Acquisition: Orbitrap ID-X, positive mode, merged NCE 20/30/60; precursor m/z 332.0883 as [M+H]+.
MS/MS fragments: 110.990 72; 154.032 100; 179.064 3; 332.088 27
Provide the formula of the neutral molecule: C16H17N3OS2
Substructures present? amide, thiophene, pyrazole
Deduced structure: Cc1nn(CCNC(=O)c2cccs2)c(C)c1-c1ccsc1
